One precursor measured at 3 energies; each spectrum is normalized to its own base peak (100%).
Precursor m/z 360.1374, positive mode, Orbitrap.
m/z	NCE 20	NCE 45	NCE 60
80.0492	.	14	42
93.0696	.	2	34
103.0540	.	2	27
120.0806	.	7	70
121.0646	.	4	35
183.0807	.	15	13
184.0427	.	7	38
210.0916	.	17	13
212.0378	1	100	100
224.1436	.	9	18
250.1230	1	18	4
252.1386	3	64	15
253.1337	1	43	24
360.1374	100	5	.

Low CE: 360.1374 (C18H22N3O3S+) most intense. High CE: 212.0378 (C9H10NO3S+) most intense.
Adduct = [M+H]+
Formula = C18H21N3O3S
Smiles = Cc1cc(S(N)(=O)=O)cc(C(=O)N2CCCC2c2ccncc2)c1C
